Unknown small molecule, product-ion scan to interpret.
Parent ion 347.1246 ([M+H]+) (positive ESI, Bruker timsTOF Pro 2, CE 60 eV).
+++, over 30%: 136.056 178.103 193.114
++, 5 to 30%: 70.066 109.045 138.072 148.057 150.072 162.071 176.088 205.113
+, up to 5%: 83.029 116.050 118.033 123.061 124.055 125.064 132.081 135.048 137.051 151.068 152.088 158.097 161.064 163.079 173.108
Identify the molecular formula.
C15H20F2N2O3S
Deduced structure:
Cc1ccc(F)c(N2CCCC(NS(=O)(=O)CCCF)C2=O)c1
